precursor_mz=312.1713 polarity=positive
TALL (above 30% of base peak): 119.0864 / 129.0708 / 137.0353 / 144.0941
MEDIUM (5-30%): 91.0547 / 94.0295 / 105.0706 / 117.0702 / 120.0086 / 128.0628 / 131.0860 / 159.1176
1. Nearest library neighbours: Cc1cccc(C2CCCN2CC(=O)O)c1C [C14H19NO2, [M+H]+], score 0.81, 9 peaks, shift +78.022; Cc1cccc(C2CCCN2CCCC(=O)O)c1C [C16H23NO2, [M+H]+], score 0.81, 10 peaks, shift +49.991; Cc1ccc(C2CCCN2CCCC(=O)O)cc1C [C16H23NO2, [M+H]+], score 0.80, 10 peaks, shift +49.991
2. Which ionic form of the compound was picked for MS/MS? [M+H]+
3. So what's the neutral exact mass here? 311.1634
4. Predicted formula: C18H21N3O2
5. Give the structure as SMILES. Cc1ccc(C2CCCN2C(=O)c2cc(C(N)=O)c[nH]2)cc1C
6. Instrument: Bruker timsTOF Pro 2
7. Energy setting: 60 eV
8. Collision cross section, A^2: 178.5
